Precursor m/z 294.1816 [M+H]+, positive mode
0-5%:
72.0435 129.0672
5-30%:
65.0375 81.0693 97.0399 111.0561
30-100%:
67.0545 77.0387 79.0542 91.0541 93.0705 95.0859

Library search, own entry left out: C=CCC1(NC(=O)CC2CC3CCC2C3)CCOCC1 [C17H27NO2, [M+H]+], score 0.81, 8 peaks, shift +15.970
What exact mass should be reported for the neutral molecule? 293.1739
Molecular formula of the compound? C15H23N3O3
From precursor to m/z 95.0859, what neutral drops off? C8H13N3O3
Any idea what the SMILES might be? Cc1noc(C)c1NC(=O)NC1CCOC2(CCCC2)C1
Instrument: Bruker timsTOF Pro 2
Collision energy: 60 eV
Collision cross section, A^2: 166.4
